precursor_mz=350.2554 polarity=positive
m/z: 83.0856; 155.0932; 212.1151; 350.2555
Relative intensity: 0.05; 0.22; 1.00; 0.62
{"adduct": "[M+H]+", "candidate_formulas": "C18H31N5O2 (+1.0 ppm), C18H36FNO2S (+8.7 ppm), C13H29F2N9 (-9.4 ppm); 11 CHNOPSFCl formulas within 10 ppm", "formula": "C18H31N5O2", "fragments": "212.1151 C8H14N5O2+; 155.0932 C6H11N4O+; 83.0856 C6H11+", "smiles": "C1CCC(NCC(=O)Nc2cnn(CC(=O)NC)c2)C(C(C)(C)C)C1", "instrument": "Bruker timsTOF Pro 2", "collision_energy": "20 eV", "ccs": "188.4"}
